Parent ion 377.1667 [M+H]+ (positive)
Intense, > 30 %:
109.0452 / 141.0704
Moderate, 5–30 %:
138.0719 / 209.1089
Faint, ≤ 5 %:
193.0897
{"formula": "C23H21FN2O2", "fragments": "141.0704 C11H9+, 138.0719 C8H9FN+, 109.0452 C7H6F+", "smiles": "O=C1C(NC(=O)Cc2ccc3ccccc3c2)CCN1Cc1ccc(F)cc1", "instrument": "Bruker timsTOF Pro 2", "collision_energy": "40 eV", "ccs": "194.8"}
